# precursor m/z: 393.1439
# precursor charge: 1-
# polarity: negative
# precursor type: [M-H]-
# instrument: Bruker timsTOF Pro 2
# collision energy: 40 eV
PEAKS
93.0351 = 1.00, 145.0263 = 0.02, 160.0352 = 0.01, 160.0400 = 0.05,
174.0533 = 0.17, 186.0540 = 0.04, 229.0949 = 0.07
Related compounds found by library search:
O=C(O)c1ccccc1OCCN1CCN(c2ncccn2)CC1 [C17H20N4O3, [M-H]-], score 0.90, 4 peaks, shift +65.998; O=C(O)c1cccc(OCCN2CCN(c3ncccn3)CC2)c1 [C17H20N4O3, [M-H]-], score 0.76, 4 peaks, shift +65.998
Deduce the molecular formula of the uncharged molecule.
C20H21F3N2O3
Give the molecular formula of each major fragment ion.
229.0949 C11H12F3N2-, 186.0540 C9H7F3N-, 174.0533 C8H7F3N-, 160.0400 C9H6NO2-, 93.0351 C6H5O-
Annotated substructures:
carboxylic acid, tertiary amine, aniline nitrogen, benzene ring, piperazine, trifluoromethyl
Any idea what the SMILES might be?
O=C(O)c1ccccc1OCCN1CCN(c2cccc(C(F)(F)F)c2)CC1
